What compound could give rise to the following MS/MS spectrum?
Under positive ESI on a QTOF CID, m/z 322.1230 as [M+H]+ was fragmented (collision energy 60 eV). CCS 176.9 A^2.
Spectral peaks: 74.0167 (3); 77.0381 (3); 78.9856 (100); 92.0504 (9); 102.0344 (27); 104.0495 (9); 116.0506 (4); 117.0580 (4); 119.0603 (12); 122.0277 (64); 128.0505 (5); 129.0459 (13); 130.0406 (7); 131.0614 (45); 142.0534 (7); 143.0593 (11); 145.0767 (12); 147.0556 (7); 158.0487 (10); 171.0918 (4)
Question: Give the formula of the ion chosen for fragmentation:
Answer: C15H20N3O3S+
Question: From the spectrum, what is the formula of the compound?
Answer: C15H19N3O3S
Question: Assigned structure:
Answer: CN(CC(=O)N(c1cccc(C#N)c1)C1CCC1)S(C)(=O)=O
